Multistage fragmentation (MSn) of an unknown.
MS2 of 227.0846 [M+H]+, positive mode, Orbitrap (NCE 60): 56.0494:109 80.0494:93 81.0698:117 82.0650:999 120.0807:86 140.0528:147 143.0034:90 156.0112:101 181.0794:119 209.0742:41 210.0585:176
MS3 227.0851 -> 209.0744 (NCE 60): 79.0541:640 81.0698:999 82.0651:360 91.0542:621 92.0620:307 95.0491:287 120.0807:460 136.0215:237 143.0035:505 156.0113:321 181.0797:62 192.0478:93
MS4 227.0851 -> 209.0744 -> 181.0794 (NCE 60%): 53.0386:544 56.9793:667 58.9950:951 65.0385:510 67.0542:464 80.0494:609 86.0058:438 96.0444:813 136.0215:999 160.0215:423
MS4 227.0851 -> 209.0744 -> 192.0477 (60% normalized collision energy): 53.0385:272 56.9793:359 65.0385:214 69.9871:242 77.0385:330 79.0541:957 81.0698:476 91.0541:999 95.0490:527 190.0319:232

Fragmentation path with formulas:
C10H15N2O2S+ -(H2O)-> C10H13N2OS+ -(CO)-> C9H13N2S+
C10H15N2O2S+ -(H2O)-> C10H13N2OS+ -(H3N)-> C10H10NOS+
1. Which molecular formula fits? C10H14N2O2S
2. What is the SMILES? O=C(O)c1csc(CC2CCNCC2)n1
